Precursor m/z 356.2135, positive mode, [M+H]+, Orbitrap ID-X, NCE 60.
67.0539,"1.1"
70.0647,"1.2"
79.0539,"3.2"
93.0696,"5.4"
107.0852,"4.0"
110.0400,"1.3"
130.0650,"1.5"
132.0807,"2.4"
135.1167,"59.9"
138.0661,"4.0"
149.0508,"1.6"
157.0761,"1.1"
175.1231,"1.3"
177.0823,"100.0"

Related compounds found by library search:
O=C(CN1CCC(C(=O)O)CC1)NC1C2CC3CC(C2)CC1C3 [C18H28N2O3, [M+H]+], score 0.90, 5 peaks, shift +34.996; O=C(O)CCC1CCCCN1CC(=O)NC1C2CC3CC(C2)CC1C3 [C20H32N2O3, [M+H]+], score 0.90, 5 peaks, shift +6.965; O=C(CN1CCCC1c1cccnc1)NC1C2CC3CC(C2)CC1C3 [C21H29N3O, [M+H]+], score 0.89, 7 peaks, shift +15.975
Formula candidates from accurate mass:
C13H28ClF2N7 (-0.2 ppm), C21H26FN3O (+0.7 ppm), C14H34N3O3PS (+1.1 ppm), C23H30ClN (-1.3 ppm), C20H31ClFNO (-4.5 ppm); 17 CHNOPSFCl formulas within 5 ppm
Which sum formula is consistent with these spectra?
C21H26FN3O
Best-matching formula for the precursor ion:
C21H27FN3O+
Fragment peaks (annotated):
177.0823 C10H10FN2+; 135.1167 C10H15+; 93.0696 C7H9+
Structure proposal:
Cn1c(CCNC(=O)C23CC4CC(CC(C4)C2)C3)nc2ccc(F)cc21
